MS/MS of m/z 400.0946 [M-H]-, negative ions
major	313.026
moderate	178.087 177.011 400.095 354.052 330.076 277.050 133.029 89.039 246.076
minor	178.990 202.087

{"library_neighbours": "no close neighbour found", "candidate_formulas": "C23H19N3S2 (-0.4 ppm), C21H20ClNO5 (-2.8 ppm), C18H19F3NO4P (+3.7 ppm), C15H18ClF2N7S (+4.4 ppm); 87 CHNOPSFCl formulas within 5 ppm", "formula": "C21H20ClNO5", "class": "Flavones", "groups": "phenol, alcohol, tertiary amine, benzene ring, pyrrolidine, aryl chloride", "name": "riviciclib", "smiles": "CN1CCC(c2c(O)cc(O)c3c(=O)cc(-c4ccccc4Cl)oc23)C1CO", "instrument": "Orbitrap ID-X", "collision_energy": "60% (normalized)"}
